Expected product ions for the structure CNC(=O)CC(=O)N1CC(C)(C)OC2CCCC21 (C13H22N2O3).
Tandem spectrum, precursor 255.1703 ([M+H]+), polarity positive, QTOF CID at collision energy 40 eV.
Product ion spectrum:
- (156.1394, 34%) C9H18NO+
- (154.1230, 8%) C9H16NO+
- (153.1026, 10%) C8H13N2O+
- (140.0713, 4%) C7H10NO2+
- (138.1282, 100%) C9H16N+
- (136.1127, 11%) C9H14N+
- (110.0968, 7%) C7H12N+
- (100.0399, 7%) C4H6NO2+
- (98.0603, 16%) C5H8NO+
- (96.0815, 8%) C6H10N+
- (93.0703, 7%) C7H9+
- (85.0654, 37%) C5H9O+
- (84.0811, 8%) C5H10N+
- (82.0656, 9%) C5H8N+
- (72.0814, 13%) C4H10N+
- (67.0549, 6%) C5H7+
CCS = 158.4
